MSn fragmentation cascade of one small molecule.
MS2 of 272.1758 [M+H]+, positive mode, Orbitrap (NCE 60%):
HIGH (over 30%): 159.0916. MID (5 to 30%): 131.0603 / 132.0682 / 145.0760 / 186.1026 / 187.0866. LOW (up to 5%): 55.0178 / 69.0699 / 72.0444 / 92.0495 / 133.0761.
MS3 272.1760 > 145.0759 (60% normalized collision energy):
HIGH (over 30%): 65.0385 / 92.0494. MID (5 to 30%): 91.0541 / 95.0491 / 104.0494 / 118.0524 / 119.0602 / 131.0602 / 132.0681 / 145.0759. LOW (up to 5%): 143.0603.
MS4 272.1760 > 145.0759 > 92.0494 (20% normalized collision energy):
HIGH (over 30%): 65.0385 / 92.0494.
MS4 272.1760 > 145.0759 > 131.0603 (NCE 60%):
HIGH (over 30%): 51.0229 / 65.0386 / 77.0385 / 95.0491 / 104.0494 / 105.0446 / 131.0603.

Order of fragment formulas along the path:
C16H22N3O+ -(C7H13NO)-> C9H9N2+ -(C3H3N)-> C6H6N+
C16H22N3O+ -(C7H13NO)-> C9H9N2+ -(CH2)-> C8H7N2+
- Which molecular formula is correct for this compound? C16H21N3O
- What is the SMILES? O=C(CCCc1nc2ccccc2[nH]1)NC1CCCC1
